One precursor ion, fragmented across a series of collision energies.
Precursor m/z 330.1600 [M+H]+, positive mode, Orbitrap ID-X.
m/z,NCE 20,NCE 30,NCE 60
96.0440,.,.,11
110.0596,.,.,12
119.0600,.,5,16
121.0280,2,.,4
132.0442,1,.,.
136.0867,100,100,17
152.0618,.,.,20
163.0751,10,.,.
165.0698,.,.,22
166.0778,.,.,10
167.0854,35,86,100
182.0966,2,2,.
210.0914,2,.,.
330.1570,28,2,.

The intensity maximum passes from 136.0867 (C7H10N3+) at low energy to 167.0854 (C13H11+) at high energy.
Fragments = 167.0854 C13H11+; 165.0698 C13H9+; 136.0867 C7H10N3+; 119.0600 C7H7N2+
Formula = C21H19N3O
Name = 2,2-diphenyl-N'-[1-(2-pyridinyl)ethylidene]acetohydrazide
Smiles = CC(=NNC(=O)C(c1ccccc1)c1ccccc1)c1ccccn1
